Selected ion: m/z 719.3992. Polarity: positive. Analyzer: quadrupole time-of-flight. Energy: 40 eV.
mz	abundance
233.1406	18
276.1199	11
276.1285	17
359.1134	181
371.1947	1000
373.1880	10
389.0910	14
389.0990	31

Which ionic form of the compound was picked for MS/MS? [2M+Na]+. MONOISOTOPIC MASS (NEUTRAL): 348.2049. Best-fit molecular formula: C19H28N2O4. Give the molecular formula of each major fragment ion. 371.1947 C19H28N2NaO4+. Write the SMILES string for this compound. CCC(C)NC(=O)c1ccccc1NC(=O)C(C)OCC1CCCO1.
